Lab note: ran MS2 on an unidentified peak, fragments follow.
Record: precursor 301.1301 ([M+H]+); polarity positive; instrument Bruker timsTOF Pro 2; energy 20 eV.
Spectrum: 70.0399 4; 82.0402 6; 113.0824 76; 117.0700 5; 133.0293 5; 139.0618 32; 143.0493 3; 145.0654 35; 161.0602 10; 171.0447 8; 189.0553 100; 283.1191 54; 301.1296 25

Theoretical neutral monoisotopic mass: 300.1222
Calculated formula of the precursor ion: C15H17N4O3+
Annotate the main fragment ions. 283.1191 C15H15N4O2+, 189.0553 C11H9O3+, 171.0447 C11H7O2+, 161.0602 C10H9O2+, 145.0654 C10H9O+, 139.0618 C5H7N4O+, 113.0824 C4H9N4+, 82.0402 C3H4N3+
Precursor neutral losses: H2O (water) to 283.1191
So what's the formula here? C15H16N4O3
Count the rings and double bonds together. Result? 10
Any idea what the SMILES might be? CN(Cc1nnc[nH]1)C(=O)C1(C)Cc2ccccc2C(=O)O1
